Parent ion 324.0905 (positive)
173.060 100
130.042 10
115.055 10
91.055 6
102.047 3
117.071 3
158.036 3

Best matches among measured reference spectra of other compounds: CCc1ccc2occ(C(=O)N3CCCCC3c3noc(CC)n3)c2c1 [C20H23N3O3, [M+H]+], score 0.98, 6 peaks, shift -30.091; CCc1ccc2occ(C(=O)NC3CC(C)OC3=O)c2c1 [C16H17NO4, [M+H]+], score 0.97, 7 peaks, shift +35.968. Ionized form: [M+H]+. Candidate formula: C15H17NO5S. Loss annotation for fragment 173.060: C4H9NO3S. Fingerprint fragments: 91.055 = benzyl/tropylium. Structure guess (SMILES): CCc1ccc2occ(C(=O)NC3CS(=O)(=O)CC3O)c2c1. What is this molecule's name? 5-ethyl-N-[(3S,4S)-4-hydroxy-1,1-dioxo-1lambda6-thiolan-3-yl]-1-benzofuran-3-carboxamide. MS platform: Bruker timsTOF Pro 2. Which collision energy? stepped 20/40/60 eV. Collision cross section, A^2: 172.7.
